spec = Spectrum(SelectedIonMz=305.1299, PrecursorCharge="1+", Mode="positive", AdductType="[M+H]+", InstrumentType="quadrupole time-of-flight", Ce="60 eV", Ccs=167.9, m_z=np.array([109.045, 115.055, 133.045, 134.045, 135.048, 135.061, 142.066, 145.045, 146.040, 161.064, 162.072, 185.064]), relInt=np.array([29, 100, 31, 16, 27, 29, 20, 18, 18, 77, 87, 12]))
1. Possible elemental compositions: C7H19F2N6O3P (+0.6 ppm), C16H17FN2O3 (+1.0 ppm), C9H17FN8OS (-1.3 ppm), C13H21ClF4O (+3.0 ppm), C16H17F5 (-8.0 ppm); 44 CHNOPSFCl formulas within 10 ppm
2. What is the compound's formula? C16H17FN2O3
3. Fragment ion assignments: 162.072 C10H9FN+, 161.064 C10H8FN+, 133.045 C9H6F+
4. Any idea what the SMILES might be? COC(=O)C1CC1C(=O)NCCc1c[nH]c2ccc(F)cc12
